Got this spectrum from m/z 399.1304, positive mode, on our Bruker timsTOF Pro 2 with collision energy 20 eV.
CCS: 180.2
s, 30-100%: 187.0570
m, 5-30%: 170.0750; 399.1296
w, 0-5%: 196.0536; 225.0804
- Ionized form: [M+H]+
- Give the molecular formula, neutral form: C17H20F2N4O3S
- Loss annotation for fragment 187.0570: C8H12N4OS
- Give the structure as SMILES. FC(F)Oc1cc(OC)ccc1CNC(=O)N1CCN(c2nccs2)CC1
